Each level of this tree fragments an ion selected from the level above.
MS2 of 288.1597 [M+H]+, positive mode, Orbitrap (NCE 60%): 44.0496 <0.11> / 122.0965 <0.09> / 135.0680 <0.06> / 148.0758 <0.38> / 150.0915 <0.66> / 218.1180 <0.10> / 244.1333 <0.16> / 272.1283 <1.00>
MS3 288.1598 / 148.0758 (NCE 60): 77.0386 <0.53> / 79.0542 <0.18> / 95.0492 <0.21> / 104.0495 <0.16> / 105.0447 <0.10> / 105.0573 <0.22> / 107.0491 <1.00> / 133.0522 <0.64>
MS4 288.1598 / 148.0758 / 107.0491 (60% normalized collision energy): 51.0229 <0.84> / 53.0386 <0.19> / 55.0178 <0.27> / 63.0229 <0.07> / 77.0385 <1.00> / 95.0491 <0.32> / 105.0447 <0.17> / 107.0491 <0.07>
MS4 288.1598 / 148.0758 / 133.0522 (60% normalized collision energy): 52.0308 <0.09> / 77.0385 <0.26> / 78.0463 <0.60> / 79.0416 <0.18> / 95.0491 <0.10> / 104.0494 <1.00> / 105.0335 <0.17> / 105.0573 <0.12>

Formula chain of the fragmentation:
C17H22NO3+, minus C8H12O2 gives C9H10NO+, minus C2H3N gives C7H7O+
C17H22NO3+, minus C8H12O2 gives C9H10NO+, minus CH3 gives C8H7NO+
Neutral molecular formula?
C17H21NO3
What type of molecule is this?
Organoheterocyclic compounds > Pyrrolidines > Phenylpyrrolidines
Elucidated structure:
COc1ccc(C23CCC(=O)C=C2N(C)CC3)cc1OC
Known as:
D7-Mesembrenone
